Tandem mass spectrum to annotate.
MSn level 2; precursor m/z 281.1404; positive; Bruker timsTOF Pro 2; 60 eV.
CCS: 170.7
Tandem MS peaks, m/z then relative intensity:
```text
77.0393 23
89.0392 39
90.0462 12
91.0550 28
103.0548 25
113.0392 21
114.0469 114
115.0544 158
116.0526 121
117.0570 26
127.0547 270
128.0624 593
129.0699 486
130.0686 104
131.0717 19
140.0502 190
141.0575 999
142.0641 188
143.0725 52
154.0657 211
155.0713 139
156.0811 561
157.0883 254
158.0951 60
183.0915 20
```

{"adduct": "[M+H]+", "formula": "C16H16N4O", "smiles": "Cc1ccc2cc(C(=O)Nc3cnn(C)c3)c(C)nc2c1"}
